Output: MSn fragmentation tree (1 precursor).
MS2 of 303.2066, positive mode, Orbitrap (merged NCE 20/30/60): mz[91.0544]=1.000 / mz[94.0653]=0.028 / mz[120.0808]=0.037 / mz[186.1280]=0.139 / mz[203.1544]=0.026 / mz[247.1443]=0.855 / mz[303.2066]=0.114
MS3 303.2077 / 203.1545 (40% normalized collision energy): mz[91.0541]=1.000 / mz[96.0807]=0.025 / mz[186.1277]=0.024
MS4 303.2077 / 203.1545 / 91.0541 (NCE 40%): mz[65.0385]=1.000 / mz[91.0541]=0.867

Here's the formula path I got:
C18H27N2O2+, minus C5H8O2 gives C13H19N2+, minus C6H12N2 gives C7H7+
{"adduct": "[M+H]+", "formula": "C18H26N2O2", "smiles": "CC(C)(C)OC(=O)NC1CN(Cc2ccccc2)CC12CC2"}
